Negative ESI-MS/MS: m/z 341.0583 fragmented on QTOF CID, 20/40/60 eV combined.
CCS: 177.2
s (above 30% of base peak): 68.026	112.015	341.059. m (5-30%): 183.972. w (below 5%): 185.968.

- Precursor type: [M-H]-
- Composition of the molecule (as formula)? C14H16Cl2N4O2
- Main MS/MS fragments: 68.026 C2H2N3-
- Which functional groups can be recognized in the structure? amide; alcohol; benzene ring; aryl chloride
- Suggested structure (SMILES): CC(C)C(O)CNC(=O)c1cnnn1-c1cccc(Cl)c1Cl
